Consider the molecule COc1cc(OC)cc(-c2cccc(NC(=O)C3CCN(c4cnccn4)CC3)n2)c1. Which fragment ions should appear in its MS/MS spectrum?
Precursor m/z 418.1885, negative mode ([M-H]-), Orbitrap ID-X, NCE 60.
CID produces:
{"peak_mz": [44.9977,94.0406,109.0402,204.0773,213.0664,214.0742,229.0976], "intensity": [0.25,0.26,0.12,0.10,0.15,1.00,0.42], "assignment": ["","C4H4N3-","","","C12H9N2O2-","","C13H13N2O2-"]}
